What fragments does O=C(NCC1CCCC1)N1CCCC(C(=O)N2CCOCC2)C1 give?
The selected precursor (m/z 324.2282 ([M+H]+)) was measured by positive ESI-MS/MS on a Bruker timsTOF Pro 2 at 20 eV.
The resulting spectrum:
199.1450 275 C10H19N2O2+
225.1242 719 C11H17N2O3+
237.1604 390 C13H21N2O2+
324.2292 999 C17H30N3O3+
Collision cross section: 183.0
